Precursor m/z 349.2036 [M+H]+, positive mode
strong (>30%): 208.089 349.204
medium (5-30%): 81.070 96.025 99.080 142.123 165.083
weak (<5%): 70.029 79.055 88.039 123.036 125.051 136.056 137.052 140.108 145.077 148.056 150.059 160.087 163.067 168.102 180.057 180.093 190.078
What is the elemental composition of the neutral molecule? C18H25FN4O2. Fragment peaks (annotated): 208.089 C10H11FN3O+, 165.083 C9H10FN2+, 142.123 C8H16NO+, 99.080 C6H11O+, 81.070 C6H9+. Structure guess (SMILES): C12(CCCC1)CN(C(=O)NC1CCN(c3ncccc3F)C1)CCO2. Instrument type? Bruker timsTOF Pro 2. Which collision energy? stepped 20/40/60 eV. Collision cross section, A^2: 182.9.
